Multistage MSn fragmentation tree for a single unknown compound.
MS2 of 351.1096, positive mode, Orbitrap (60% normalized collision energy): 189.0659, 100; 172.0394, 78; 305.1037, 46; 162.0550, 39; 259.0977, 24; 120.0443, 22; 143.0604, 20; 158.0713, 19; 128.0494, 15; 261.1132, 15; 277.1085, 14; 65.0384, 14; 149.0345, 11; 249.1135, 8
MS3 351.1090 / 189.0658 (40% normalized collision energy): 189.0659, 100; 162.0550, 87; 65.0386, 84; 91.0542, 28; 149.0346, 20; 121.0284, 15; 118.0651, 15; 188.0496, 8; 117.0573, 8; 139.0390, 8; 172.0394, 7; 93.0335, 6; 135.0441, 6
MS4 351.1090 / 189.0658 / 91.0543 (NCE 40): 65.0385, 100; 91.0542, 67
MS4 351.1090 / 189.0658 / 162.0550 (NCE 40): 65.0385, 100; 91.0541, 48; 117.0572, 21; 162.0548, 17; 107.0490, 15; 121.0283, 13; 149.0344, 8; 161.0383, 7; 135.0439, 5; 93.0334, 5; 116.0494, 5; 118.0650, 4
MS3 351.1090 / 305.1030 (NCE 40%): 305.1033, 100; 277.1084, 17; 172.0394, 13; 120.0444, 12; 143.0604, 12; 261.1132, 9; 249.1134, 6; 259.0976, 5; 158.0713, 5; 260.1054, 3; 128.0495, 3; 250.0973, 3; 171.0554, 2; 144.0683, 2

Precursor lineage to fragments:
C18H15N4O4+, minus CH2O2 gives C17H13N4O2+
- Give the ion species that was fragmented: [M+H]+
- Molecular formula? C18H14N4O4
- Structure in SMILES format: O=C(O)c1ccc(Nc2ccnc(Nc3cccc(C(=O)O)c3)n2)cc1
